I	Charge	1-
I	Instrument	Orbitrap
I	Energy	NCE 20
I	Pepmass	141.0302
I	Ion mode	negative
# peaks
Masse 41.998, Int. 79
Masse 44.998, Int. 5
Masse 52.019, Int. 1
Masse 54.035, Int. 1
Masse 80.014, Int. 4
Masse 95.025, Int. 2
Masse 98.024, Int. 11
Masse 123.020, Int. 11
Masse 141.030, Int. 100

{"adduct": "[M-H]-", "formula": "C5H6N2O3", "neutral_losses": "H2O (water) to 123.020", "rdbe": "4", "smiles": "O=c1[nH]cc(CO)c(=O)[nH]1", "name": "5-Hydroxymethyluracil"}
